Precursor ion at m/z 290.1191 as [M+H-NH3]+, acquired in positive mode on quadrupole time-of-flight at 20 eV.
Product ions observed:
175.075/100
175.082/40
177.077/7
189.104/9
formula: C16H19FN2O3
groups: amide; methoxy; benzene ring; pyrrolidine
smiles: COc1ccc(C(=O)N2CC(F)CC2C(N)=O)cc1C1CC1
